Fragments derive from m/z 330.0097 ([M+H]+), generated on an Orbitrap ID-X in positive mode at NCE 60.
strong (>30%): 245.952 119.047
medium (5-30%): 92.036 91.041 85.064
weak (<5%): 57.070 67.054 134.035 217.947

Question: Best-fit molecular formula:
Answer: C11H12IN3O
Question: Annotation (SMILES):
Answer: Ic1nn(C2CCCCO2)c2cccnc12
